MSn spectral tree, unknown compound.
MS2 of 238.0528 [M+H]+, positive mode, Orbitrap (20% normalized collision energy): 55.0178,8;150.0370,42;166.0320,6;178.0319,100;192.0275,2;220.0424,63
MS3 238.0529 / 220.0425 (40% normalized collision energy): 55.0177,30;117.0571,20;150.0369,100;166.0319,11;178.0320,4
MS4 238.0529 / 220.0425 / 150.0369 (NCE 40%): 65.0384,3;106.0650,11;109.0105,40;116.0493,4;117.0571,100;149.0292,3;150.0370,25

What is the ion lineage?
C11H12NO3S+, minus H2O gives C11H10NO2S+, minus C3H2O2 gives C8H8NS+
1. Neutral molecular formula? C11H11NO3S
2. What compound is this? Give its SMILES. O=C(O)CCN1C(=O)CSc2ccccc21
